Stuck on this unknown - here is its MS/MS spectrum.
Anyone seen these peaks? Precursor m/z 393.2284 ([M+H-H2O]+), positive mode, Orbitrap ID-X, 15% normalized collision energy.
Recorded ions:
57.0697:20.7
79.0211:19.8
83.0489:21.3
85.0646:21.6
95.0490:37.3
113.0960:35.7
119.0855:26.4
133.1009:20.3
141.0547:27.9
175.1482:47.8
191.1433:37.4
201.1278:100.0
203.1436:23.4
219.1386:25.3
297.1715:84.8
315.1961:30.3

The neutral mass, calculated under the [M+H-H2O]+ assumption, is 393.2284 + 17.0033 = 410.2317 Da.
33 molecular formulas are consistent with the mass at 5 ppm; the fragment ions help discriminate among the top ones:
C23H30N4O3 -0.3 ppm, 92%
C13H28F2N10O3 +0.7 ppm, 92%
C22H34O7 +3.0 ppm, 97%
C21H35N2O4P -4.3 ppm, 97%
C13H31FN10O2S -4.7 ppm, 95%
Result: C22H34O7 (+3.0 ppm, RDBE 6). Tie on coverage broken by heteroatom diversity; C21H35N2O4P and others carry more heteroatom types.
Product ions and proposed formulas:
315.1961 C20H27O3+, loss of C2H6O3
297.1715 C16H25O5+, loss of C6H8O
219.1386 C14H19O2+, loss of C8H14O4
201.1278 C14H17O+, loss of C8H16O5
191.1433 C13H19O+, loss of C9H14O5
141.0547 C7H9O3+, loss of C15H24O3
119.0855 C9H11+, loss of C13H22O6
113.0960 C7H13O+, loss of C15H20O5
95.0490 C6H7O+, loss of C16H26O5
Explained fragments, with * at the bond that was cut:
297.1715 *C1(C)C(OC(C)=O)C(O)C2C(C)(C)CCC(O)C2(C)C1(*)O
95.0490 *C(=O)CC(*)(C)C=C
NP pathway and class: Terpenoids / Diterpenoids / Labdane diterpenoids
Family-level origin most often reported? Lamiaceae
What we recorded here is forskolin, with formula C22H34O7 and SMILES C=CC1(C)CC(=O)C2(O)C(C)(O1)C(OC(C)=O)C(O)C1C(C)(C)CCC(O)C12C.
